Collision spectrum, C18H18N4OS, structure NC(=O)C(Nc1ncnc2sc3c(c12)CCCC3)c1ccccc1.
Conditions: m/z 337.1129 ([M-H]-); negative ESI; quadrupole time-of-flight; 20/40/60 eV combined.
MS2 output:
176.042; 177 = C9H8N2S-
189.050; 46 = C10H9N2S-
202.044; 103 = C10H8N3S-
207.093; 33
266.077; 30 = C15H12N3S-
294.107; 999 = C17H16N3S-
337.113; 168 = C18H17N4OS-
